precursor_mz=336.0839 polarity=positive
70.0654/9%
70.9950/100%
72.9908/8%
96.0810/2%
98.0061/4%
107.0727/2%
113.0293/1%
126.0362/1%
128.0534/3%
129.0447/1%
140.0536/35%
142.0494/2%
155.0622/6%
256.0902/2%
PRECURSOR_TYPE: [M+H]+
What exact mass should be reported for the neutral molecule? 335.0762
Possible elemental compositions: C7H19ClFN7OS2 (+0.4 ppm), C17H12F3NO3 (-0.9 ppm), C15H17N3O2S2 (+1.2 ppm), C9H23Cl2N5S2 (-1.7 ppm), C15H12ClF2N5 (+5.1 ppm); 86 CHNOPSFCl formulas within 10 ppm
Deduce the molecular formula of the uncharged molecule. C15H17N3O2S2
Identify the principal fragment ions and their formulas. 155.0622 C7H11N2S+; 140.0536 C7H10NS+; 98.0061 C4H4NS+
What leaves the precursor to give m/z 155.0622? C8H7NO2S
Name: N-(4-cyanophenyl)-N-{[2-(propan-2-yl)-1,3-thiazol-4-yl]methyl}methanesulfonamide
Assigned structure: CC(C)c1nc(CN(c2ccc(C#N)cc2)S(C)(=O)=O)cs1
MS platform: Bruker timsTOF Pro 2
Energy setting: 60 eV
CCS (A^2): 177.7
